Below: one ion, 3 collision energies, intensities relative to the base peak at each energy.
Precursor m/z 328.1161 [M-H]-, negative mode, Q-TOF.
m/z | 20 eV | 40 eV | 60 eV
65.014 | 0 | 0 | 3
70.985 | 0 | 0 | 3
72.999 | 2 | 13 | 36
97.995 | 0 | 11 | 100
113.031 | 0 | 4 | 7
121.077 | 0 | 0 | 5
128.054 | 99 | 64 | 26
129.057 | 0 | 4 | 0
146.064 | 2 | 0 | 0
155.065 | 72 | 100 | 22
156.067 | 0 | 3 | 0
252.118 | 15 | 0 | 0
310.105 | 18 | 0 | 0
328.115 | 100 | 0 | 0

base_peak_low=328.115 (C14H22N3O2S2-); base_peak_high=97.995 (C3H2N2S-)
Annotate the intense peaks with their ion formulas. 310.105 C14H20N3OS2-; 252.118 C12H18N3OS-; 155.065 C7H11N2S-; 128.054 C6H10NS-; 97.995 C3H2N2S-; 72.999 C2H3NS-. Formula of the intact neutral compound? C14H23N3O2S2. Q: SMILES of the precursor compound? N(C(=O)N1CCS(=O)C(C)(C)C1)c1ncc(CC(C)C)s1.
